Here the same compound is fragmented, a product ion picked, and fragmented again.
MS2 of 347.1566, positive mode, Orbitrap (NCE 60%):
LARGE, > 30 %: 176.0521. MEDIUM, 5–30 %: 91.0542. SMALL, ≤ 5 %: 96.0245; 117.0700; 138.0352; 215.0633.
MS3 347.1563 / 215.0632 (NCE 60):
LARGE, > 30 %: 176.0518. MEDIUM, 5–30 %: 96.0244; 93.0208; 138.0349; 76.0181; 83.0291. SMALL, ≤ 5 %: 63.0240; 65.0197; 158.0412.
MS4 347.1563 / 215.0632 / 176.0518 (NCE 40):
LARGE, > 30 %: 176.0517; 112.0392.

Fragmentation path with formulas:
C19H21F2N2O2+, minus C10H12 gives C9H9F2N2O2+, minus C2HN gives C7H8F2NO2+
{"adduct": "[M+H]+", "formula": "C19H20F2N2O2", "smiles": "O=C(c1cc(OCC(F)F)ccn1)N1CCC(Cc2ccccc2)C1"}
